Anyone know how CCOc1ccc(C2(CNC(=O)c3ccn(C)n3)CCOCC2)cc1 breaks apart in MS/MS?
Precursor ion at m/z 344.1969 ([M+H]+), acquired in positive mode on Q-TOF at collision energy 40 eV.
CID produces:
97.065	6
107.050	27
109.040	100
117.070	5
126.067	3
127.054	5
131.049	4
132.057	3
133.064	3
135.081	11
144.057	5
145.065	31
147.081	13
158.072	5
161.096	5
173.097	22
175.112	3
201.128	5
CCS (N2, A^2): 186.7
